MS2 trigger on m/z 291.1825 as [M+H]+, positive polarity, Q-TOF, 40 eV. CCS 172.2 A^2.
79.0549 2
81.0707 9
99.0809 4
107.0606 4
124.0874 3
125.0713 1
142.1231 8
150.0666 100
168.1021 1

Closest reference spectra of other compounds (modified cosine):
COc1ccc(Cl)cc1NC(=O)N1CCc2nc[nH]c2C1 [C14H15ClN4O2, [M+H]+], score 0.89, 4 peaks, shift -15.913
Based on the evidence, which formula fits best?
C15H22N4O2
Structure, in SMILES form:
Cc1cc(NC(=O)N2CCOC3(CCCC3)C2)nnc1C
